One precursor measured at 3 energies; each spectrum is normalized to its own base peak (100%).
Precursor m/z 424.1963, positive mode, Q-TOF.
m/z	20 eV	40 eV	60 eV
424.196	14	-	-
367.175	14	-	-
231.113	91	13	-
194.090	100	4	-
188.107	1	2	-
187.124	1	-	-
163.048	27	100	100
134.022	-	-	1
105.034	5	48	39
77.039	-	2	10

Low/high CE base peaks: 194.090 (C7H11F3N3+) / 163.048 (C6H6F3N2+).
{"adduct": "[M+H]+", "formula": "C20H24F3N5O2", "smiles": "CN(Cc1cn(C)nc1C(F)(F)F)C(=O)NC1CCCN(C(=O)c2ccccc2)C1", "name": "1-(1-benzoylpiperidin-3-yl)-3-methyl-3-{[1-methyl-3-(trifluoromethyl)-1H-pyrazol-4-yl]methyl}urea"}
